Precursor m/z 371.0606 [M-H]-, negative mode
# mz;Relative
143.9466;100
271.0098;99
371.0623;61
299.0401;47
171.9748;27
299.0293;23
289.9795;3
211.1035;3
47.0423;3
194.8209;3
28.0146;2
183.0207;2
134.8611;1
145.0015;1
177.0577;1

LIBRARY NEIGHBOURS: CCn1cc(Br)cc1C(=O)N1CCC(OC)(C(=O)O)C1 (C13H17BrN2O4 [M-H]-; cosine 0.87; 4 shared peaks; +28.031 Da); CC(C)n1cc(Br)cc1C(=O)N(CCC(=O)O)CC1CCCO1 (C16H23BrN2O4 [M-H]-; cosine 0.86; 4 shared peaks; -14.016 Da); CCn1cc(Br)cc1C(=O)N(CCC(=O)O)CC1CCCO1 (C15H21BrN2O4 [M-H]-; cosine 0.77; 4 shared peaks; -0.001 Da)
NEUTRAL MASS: 372.0685
FORMULA: C15H21BrN2O4
FRAGMENTS: 299.0401 C12H16BrN2O2-, 271.0098 C10H12BrN2O2-, 143.9466 C4H3BrN-
SMILES: CCn1cc(Br)cc1C(=O)N(CCC(=O)O)C1CCOCC1
NAME: 3-[1-(4-bromo-1-ethyl-1H-pyrrol-2-yl)-N-(oxan-4-yl)formamido]propanoic acid
INSTRUMENT: Bruker timsTOF Pro 2
COLLISION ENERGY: stepped 20/40/60 eV
CCS: 189.0
